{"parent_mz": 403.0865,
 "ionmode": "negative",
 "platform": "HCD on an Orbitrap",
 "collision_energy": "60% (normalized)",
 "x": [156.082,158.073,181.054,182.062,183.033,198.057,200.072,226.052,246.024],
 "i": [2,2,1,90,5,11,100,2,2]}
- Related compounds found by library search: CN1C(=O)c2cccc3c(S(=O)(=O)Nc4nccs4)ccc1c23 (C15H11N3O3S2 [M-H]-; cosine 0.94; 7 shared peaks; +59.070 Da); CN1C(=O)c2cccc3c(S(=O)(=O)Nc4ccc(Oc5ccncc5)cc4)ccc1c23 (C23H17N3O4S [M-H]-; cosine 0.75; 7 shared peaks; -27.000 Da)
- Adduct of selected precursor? [M-H]-
- what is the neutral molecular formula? C21H16N4O3S
- Key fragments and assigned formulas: 182.062 C12H8NO-
- Anyone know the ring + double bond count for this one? 16
- What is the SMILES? CN1C(=O)c2cccc3c(S(=O)(=O)Nc4cc(-c5ccccc5)[nH]n4)ccc1c23
